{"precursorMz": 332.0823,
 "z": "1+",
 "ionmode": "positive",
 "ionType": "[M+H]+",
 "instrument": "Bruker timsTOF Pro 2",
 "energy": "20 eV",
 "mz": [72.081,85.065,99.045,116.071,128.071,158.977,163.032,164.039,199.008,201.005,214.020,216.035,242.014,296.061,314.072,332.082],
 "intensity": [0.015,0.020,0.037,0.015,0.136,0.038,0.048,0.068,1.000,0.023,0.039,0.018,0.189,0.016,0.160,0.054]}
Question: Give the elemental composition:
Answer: C15H19Cl2NO3
Question: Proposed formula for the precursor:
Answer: C15H20Cl2NO3+
Question: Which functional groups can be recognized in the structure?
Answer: amide; alcohol; benzene ring; aryl chloride
Question: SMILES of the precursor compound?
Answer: CC(C)(O)C(O)C(=O)NCC1CC1c1ccc(Cl)cc1Cl
